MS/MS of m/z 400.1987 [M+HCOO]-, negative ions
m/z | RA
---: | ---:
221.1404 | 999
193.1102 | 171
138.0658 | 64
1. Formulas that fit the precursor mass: C19H25N5O2 (-0.9 ppm), C13H31Cl2N7 (-3.7 ppm), C16H26FN5O3 (-4.1 ppm), C18H30ClN3O2 (-6.1 ppm); 31 CHNOPSFCl formulas within 10 ppm
2. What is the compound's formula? C19H25N5O2
3. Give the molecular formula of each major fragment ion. 221.1404 C11H17N4O-, 193.1102 C9H13N4O-, 138.0658 C6H8N3O-
4. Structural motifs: urea, benzene ring, piperidine, pyrimidine
5. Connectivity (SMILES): c1(OCC)cc(NC2CCN(C(=O)NCc3ccccc3)CC2)ncn1
6. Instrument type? Bruker timsTOF Pro 2
7. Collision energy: 40 eV
8. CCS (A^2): 204.8
